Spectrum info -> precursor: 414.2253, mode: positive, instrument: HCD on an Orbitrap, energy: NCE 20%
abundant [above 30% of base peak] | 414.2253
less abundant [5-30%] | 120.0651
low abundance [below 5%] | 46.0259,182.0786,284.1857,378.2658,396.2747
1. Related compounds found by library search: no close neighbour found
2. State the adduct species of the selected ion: [M+Na]+
3. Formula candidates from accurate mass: C22H33NO5 (+0.5 ppm), C20H35F2NO2S (+1.1 ppm), C19H34FNO6 (-2.4 ppm); 17 CHNOPSFCl formulas within 5 ppm
4. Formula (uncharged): C22H33NO5
5. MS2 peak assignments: 182.0786 C7H13NNaO3+
6. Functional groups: ester, lactone, amide
7. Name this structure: Purpuride
8. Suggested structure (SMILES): CC(=O)NC(C(=O)OC1CCC(C)(C)C2CCC3=C(COC3=O)C12C)C(C)C
